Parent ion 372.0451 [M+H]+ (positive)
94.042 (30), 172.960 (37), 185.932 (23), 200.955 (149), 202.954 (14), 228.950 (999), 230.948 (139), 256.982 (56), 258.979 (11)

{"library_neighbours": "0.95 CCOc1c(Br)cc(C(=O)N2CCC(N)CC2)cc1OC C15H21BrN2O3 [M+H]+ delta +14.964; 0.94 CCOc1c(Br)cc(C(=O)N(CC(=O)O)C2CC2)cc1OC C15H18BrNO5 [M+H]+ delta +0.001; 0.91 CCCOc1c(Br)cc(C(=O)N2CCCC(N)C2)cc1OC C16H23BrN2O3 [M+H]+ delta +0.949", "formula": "C15H18BrNO5", "fragments": "256.982 C10H10BrO3+, 228.950 C8H6BrO3+, 200.955 C7H6BrO2+, 172.960 C6H6BrO+", "rdbe": "7", "smiles": "CCOc1c(Br)cc(C(=O)N2CCCC2C(=O)O)cc1OC", "instrument": "Bruker timsTOF Pro 2", "collision_energy": "40 eV", "ccs": "178.5"}
